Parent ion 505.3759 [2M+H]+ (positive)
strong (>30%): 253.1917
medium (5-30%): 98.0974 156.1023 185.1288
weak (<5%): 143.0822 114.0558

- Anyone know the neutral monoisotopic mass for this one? 252.1838
- what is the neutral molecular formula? C14H24N2O2
- Peak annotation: 253.1917 C14H25N2O2+, 156.1023 C8H14NO2+, 98.0974 C6H12N+
- Proposed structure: C1CCCC1N1CC(C(=O)N(C)C(C)C)CC1=O
- MS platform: Bruker timsTOF Pro 2
- Collision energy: 20/40/60 eV combined
- Collision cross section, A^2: 232.0
